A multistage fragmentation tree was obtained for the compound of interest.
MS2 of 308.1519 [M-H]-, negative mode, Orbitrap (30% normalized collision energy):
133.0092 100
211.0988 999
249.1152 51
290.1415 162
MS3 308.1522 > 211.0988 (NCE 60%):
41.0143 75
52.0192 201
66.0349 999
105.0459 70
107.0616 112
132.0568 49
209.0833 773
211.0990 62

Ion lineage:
C17H18N5O- -(C5H7NO)-> C12H11N4-
Q: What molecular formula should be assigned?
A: C17H19N5O
Q: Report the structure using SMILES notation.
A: c1ccc(-c2nc3c(c(NCC4CC(C)=NO4)n2)CCC3)cn1
